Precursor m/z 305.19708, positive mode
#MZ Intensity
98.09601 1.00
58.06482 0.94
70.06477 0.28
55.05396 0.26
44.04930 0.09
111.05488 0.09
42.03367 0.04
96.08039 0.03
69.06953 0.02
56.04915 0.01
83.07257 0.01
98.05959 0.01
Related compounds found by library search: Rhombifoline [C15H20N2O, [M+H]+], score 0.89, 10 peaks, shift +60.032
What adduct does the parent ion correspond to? [M+H]+
Chemical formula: C16H24N4O2
Degrees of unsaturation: 7
Propose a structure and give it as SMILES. Cc1cnc(OC2CCN(CC3CC(=O)N(C)C3)CC2)nc1
Instrument: Orbitrap ID-X
Collision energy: 60% (normalized)
